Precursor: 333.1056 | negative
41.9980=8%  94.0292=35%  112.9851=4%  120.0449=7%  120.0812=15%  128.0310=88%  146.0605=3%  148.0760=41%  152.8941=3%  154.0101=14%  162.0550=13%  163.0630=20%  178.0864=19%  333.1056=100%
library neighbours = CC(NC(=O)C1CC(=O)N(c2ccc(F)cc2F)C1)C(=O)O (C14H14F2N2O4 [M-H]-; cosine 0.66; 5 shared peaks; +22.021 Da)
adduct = [M-H]-
neutral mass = 334.1129
candidate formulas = C17H16F2N2O3 (-0.1 ppm), C10H22ClF2N4O2P (-2.5 ppm), C12H14N8O4 (-2.8 ppm), C10H23ClN2O8 (-4.2 ppm), C10H13F3N8O2 (+4.5 ppm); 39 CHNOPSFCl formulas within 5 ppm
formula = C17H16F2N2O3
diagnostic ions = 41.9980 = cyanate
smiles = COc1cc(=O)n2c(c1C(=O)Nc1cc(F)cc(F)c1)CCCC2
instrument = Orbitrap ID-X
collision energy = stepped or merged NCE 20/45/60
